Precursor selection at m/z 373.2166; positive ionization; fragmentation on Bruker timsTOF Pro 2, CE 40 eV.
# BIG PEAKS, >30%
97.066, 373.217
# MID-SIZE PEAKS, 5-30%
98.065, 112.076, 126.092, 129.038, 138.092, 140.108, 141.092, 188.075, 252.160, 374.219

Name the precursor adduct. [M+H]+. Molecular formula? C18H32N2O4S. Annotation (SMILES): CCN=S1(=O)CCC2(CC1)CN(C(=O)C1C(C)OC(C)C1C)CCO2.
